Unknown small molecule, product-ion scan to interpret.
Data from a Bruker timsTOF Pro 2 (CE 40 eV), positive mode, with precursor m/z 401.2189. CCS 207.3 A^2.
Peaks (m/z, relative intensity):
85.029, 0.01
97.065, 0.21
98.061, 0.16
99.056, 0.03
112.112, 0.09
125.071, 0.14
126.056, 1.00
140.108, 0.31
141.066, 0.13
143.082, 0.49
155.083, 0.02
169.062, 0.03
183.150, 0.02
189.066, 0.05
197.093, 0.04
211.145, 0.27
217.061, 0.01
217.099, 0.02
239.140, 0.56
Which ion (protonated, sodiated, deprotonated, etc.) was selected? [M+H]+. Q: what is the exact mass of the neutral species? 400.2111. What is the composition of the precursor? C21H29N4O4+. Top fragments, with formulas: 211.145 C11H19N2O2+; 143.082 C6H11N2O2+; 141.066 C6H9N2O2+; 140.108 C8H14NO+; 126.056 C6H8NO2+; 125.071 C6H9N2O+; 98.061 C5H8NO+; 97.065 C6H9O+. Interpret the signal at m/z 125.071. C6H9N2O+. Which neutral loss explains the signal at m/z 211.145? C10H10N2O2. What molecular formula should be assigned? C21H28N4O4. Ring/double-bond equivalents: 10. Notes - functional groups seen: amide; lactam; benzene ring; piperazine. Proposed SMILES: CCOc1ccc(-c2noc(CCC(=O)N3CCNC(=O)C3CC(C)C)n2)cc1.
